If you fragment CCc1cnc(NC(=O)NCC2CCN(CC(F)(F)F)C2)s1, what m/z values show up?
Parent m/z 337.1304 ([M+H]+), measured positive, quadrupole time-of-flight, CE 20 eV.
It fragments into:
S (>30%) | 183.1110 [C7H14F3N2+]	155.0283
M (5-30%) | 129.0491	209.0900 [C8H12F3N2O+]	337.1300 [C13H20F3N4OS+]
W (<5%) | 166.0850 [C7H11F3N+]	157.0246
